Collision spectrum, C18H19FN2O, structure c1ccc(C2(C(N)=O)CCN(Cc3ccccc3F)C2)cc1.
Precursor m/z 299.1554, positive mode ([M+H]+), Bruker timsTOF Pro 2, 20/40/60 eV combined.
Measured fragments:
pk 109.046 999
pk 299.157 885
pk 254.135 478
pk 83.030 94
pk 144.082 43
pk 146.097 28
CCS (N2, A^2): 167.0
